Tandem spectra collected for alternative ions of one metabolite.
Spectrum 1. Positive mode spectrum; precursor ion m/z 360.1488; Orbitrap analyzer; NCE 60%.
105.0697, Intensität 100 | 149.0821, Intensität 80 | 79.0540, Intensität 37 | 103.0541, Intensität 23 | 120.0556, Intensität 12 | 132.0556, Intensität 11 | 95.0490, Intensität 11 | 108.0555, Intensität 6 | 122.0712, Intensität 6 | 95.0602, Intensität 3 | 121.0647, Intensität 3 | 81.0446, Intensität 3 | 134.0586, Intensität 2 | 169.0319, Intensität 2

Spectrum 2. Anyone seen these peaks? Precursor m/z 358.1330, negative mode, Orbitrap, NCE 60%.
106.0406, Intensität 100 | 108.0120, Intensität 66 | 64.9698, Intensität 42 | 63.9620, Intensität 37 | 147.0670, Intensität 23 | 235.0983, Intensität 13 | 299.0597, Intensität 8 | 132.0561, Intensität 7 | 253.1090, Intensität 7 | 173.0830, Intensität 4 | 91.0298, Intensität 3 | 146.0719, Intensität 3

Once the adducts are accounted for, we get 359.1415 from 360.1488 as [M+H]+, 359.1403 from 358.1330 as [M-H]-.
Formula	C17H21N5O2S
Fragments	from the [M-H]- precursor, 235.0983 C14H11N4-, 147.0670 C7H7N4-, 108.0120 C2H6NO2S-, 64.9698 HO2S-, 63.9620 O2S-
Smiles	N(c1nccn2nc(C)cc12)C(C)c1cccc(S(=O)(=O)N(C)C)c1
